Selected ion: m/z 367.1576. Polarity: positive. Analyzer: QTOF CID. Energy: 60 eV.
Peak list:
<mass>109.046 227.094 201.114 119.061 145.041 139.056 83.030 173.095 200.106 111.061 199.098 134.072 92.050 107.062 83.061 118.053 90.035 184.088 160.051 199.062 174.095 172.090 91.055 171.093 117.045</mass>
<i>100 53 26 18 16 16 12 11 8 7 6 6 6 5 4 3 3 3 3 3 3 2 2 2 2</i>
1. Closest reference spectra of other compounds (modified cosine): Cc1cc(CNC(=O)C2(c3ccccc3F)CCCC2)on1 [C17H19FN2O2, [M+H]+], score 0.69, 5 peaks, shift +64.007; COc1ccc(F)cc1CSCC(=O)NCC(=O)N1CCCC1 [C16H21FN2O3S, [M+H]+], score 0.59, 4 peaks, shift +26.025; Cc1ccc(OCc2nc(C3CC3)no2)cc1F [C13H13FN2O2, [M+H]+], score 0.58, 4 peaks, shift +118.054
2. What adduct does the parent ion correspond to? [M+H]+
3. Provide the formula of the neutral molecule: C20H19FN4O2
4. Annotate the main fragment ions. 199.098 C11H11N4+; 139.056 C8H8FO+; 111.061 C7H8F+; 109.046 C7H6F+; 83.030 C5H4F+
5. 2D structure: COc1ccc(F)cc1CC(=O)Nc1cccc(-c2nc(C3CC3)n[nH]2)c1
